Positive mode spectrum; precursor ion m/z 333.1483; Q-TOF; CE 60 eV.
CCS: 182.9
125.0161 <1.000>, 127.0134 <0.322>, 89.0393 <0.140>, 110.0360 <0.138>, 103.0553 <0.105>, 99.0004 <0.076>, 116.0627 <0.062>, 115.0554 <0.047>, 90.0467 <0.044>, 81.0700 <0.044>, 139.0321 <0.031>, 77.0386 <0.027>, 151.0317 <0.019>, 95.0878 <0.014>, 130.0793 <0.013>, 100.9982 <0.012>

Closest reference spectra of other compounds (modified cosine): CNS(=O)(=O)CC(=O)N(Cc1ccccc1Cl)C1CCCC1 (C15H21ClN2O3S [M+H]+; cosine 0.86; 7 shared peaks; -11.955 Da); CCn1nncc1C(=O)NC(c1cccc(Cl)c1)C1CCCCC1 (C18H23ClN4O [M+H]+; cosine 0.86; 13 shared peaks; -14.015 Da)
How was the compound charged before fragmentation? [M+H]+
Formulas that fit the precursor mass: C17H21ClN4O (+1.9 ppm), C10H24N2O10 (-6.2 ppm), C13H27Cl2FN2O2 (-7.0 ppm), C12H23F3N2O3S (+8.7 ppm); 56 CHNOPSFCl formulas within 10 ppm
Write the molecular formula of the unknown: C17H21ClN4O
Informative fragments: 125.0161 = chlorobenzyl, 77.0386 = phenyl
Output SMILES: c1(C)n[nH]nc1C(=O)NC(c1cccc(Cl)c1)C1CCCCC1
